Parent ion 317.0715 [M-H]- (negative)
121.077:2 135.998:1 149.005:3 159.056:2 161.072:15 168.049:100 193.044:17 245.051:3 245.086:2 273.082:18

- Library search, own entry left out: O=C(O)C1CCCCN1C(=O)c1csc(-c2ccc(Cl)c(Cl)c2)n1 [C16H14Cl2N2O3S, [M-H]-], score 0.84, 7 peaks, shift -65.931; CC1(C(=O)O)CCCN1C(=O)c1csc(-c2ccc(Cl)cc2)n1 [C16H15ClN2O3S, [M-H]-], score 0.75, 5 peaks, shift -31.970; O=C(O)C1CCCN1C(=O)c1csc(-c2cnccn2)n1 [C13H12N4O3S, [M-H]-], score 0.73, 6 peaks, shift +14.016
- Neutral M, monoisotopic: 318.0787
- From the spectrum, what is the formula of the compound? C14H14N4O3S
- Equivalents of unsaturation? 10
- Structure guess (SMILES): s1cc(C(=O)N2CCCCC2C(=O)O)nc1-c1ncccn1
- Which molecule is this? 1-[2-(pyrimidin-2-yl)-1,3-thiazole-4-carbonyl]piperidine-2-carboxylic acid
- Which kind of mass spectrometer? Bruker timsTOF Pro 2
- Which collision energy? 40 eV
- Collision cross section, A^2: 241.9
